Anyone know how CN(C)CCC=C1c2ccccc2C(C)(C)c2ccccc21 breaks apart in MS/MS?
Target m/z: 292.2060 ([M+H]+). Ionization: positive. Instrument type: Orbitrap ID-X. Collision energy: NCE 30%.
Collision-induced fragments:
58.065 [9] <C3H8N+>
84.081 [24] <C5H10N+>
91.054 [10]
105.070 [6] <C8H9+>
117.070 [4] <C9H9+>
119.085 [2] <C9H11+>
131.085 [3] <C10H11+>
205.101 [7] <C16H13+>
206.109 [7] <C16H14+>
207.117 [4] <C16H15+>
217.101 [4] <C17H13+>
219.117 [2] <C17H15+>
221.132 [3] <C17H17+>
232.124 [44] <C18H16+>
247.148 [100] <C19H19+>
292.206 [41] <C21H26N+>
